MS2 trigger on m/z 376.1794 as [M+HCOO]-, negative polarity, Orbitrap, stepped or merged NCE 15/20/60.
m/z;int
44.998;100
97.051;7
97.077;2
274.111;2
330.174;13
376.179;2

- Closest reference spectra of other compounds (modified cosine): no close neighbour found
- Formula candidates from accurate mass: C19H26ClN3 (-1.0 ppm), C17H22FN5O (+1.1 ppm), C13H27F2NO6 (+1.7 ppm); 11 CHNOPSFCl formulas within 5 ppm
- Molecular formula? C17H22FN5O
- Compute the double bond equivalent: 9
- Any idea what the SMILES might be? CC(C)(C)n1ncnc1CNC(=O)NC1CCc2cc(F)ccc21
